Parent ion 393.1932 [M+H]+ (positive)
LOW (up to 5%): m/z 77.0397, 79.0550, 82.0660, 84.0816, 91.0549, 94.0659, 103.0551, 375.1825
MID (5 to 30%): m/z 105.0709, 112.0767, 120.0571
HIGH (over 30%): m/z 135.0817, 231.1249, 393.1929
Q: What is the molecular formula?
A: C22H24N4O3
Q: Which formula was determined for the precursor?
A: C22H25N4O3+
Q: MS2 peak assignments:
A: 231.1249 C12H15N4O+, 135.0817 C9H11O+, 105.0709 C8H9+
Q: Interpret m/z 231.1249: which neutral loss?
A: C10H10O2
Q: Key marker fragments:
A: 84.0816 = tetrahydropyridinium (piperidine type); 77.0397 = phenyl
Q: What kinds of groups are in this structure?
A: amide; methoxy; benzene ring; pyridine; piperidine
Q: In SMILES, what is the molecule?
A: COc1cccc(C(C)C(=O)N2CCC(c3nc(-c4ccccn4)no3)CC2)c1
Q: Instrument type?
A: Bruker timsTOF Pro 2
Q: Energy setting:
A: 20/40/60 eV combined
Q: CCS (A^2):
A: 181.2
